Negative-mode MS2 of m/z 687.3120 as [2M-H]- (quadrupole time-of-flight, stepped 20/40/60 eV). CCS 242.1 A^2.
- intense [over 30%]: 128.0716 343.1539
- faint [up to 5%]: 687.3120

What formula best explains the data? C16H20N6O3. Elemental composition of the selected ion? C32H39N12O6-. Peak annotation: 128.0716 C6H10NO2-. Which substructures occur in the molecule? carboxylic acid, urea, pyrrolidine, pyrazole, pyrimidine. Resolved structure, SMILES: Cc1cc(C)nc(-n2nccc2NC(=O)N2CCC(C)(C(=O)O)C2)n1. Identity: 1-{[1-(4,6-dimethylpyrimidin-2-yl)-1H-pyrazol-5-yl]carbamoyl}-3-methylpyrrolidine-3-carboxylic acid.
